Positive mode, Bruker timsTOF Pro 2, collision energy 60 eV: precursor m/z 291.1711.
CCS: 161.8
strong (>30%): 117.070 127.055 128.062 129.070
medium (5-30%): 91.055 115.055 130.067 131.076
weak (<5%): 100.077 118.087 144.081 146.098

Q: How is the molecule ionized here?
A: [M+H]+
Q: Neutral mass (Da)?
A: 290.1630
Q: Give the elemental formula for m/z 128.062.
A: C10H8+
Q: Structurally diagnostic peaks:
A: 100.077 = methylene-morpholinium; 91.055 = benzyl/tropylium
Q: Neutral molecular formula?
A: C16H22N2O3
Q: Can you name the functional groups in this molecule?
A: amide, alcohol, secondary amine, benzene ring, morpholine
Q: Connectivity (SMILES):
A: O=C(Cc1cccc2c1CCNC2)N1CCOC(CO)C1
